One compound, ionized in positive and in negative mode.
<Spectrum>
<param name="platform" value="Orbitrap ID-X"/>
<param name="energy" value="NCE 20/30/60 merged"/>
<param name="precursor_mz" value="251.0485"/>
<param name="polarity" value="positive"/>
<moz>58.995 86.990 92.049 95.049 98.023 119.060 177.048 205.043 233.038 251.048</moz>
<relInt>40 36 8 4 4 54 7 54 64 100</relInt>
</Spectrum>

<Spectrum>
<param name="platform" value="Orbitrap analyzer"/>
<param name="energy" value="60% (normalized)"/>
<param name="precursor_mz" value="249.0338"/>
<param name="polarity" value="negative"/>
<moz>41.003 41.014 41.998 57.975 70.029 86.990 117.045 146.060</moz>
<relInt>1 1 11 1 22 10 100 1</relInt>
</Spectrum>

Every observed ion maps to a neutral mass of 250.0412 from 251.0485 as [M+H]+, 250.0411 from 249.0338 as [M-H]-.
What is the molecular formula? C11H10N2O3S
Annotate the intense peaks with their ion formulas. from the [M-H]- precursor, 117.045 C7H5N2-, 86.990 C3H3OS-, 41.998 CNO-
Tentative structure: O=C(O)CC1SC(Nc2ccccc2)=NC1=O
Which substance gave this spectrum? 2-[4-oxo-2-(phenylimino)-1,3-thiazolidin-5-yl]acetic acid
